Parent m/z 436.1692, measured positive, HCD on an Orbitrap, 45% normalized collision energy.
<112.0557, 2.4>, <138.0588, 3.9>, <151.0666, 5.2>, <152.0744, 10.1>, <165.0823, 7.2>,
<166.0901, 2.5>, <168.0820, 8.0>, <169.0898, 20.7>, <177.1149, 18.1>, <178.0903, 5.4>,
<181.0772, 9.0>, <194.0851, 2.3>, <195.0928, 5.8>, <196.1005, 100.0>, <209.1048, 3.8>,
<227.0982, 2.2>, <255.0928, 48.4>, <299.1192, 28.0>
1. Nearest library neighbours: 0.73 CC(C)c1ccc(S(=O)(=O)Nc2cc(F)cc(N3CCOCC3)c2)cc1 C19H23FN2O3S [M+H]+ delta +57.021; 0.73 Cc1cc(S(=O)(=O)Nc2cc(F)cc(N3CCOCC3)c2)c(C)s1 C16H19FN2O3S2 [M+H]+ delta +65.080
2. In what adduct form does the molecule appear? [M+H]+
3. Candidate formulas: C20H28ClF2NO5 (-1.1 ppm), C23H27ClFNO4 (+1.5 ppm), C21H26FN3O4S (-2.0 ppm), C12H25F3N7O5P (+2.8 ppm), C26H26ClNO3 (+4.1 ppm); 92 CHNOPSFCl formulas within 5 ppm
4. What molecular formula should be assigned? C21H26FN3O4S
5. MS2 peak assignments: 195.0928 C10H12FN2O+; 181.0772 C9H10FN2O+; 177.1149 C11H15NO+; 168.0820 C9H11FNO+; 165.0823 C9H10FN2+
6. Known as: N,N-diethyl-4-{[3-fluoro-5-(morpholin-4-yl)phenyl]sulfamoyl}benzamide
7. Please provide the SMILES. O=S(=O)(Nc1cc(F)cc(N2CCOCC2)c1)c1ccc(C(=O)N(CC)CC)cc1
